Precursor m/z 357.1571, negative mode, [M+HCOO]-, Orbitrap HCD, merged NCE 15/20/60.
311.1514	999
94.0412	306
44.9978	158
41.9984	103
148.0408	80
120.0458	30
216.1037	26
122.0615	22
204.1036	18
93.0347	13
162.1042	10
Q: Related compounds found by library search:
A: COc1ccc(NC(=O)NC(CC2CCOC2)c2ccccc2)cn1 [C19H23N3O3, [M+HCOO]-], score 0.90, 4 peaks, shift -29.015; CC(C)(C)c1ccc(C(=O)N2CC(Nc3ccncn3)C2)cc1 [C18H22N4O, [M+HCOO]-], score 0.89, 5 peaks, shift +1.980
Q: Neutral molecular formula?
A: C17H20N4O2
Q: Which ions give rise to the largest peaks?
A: 311.1514 C17H19N4O2-, 148.0408 C8H6NO2-, 120.0458 C7H6NO-, 94.0412 C4H4N3-, 41.9984 CNO-
Q: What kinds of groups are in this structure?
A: amide; phenol; benzene ring; piperidine
Q: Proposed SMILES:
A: O=C(NCc1cccc(O)c1)C1CCN(c2cnccn2)CC1
